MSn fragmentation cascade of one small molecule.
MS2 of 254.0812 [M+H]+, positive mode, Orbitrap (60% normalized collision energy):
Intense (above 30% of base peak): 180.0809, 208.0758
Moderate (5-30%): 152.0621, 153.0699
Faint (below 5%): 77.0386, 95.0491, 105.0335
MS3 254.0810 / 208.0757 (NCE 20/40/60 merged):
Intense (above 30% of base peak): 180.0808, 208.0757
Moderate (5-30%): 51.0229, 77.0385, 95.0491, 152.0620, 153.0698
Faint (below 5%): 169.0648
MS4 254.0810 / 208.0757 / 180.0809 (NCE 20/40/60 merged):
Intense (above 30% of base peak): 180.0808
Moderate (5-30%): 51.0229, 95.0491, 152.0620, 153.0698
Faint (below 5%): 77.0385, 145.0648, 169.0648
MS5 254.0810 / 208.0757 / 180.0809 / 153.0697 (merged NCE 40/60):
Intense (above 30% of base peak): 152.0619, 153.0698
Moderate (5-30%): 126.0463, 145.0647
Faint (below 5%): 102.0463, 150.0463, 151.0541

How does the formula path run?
C15H12NO3+, minus CH2O2 gives C14H10NO+, minus CO gives C13H10N+, minus CHN gives C12H9+
Question: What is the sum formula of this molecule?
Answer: C15H11NO3
Question: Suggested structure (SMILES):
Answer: O=C(O)Cc1cccc2oc(-c3ccccc3)nc12
